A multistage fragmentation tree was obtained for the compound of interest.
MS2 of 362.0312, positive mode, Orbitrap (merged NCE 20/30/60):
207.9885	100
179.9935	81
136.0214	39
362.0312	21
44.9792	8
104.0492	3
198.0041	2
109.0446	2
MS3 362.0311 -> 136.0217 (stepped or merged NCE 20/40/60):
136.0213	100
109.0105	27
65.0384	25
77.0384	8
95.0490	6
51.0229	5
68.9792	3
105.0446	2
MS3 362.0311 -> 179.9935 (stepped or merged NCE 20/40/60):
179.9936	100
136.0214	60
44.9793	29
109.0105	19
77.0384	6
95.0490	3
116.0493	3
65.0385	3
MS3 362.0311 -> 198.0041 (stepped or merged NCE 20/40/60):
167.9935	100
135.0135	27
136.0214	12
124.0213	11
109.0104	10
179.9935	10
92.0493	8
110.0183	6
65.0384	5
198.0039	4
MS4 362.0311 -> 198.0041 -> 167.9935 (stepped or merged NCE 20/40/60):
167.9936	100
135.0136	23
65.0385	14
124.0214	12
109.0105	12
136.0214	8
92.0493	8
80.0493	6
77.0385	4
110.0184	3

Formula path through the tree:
C17H13FNO3S2+ -(C10H7FO3S)-> C7H6NS+
C17H13FNO3S2+ -(C9H7FO3)-> C8H6NS2+
C17H13FNO3S2+ -(C9H5FO2)-> C8H8NOS2+ -(CH2O)-> C7H6NS2+
adduct	[M+H]+
formula	C17H12FNO3S2
smiles	Fc1ccc(C(=O)COC(=O)CSc2nc3ccccc3s2)cc1
